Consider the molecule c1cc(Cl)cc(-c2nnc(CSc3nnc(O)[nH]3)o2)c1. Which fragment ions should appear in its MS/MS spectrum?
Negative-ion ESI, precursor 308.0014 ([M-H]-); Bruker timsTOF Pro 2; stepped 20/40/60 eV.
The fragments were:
81.976:23 109.982:86 114.985:999 115.992:190 126.985:72 153.996:158 249.019:170 264.995:23 308.002:590
